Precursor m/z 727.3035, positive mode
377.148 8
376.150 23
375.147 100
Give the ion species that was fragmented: [2M+Na]+
Deduce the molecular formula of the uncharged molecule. C16H24N4O3S
MS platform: Bruker timsTOF Pro 2
Energy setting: 20/40/60 eV combined
CCS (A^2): 257.0
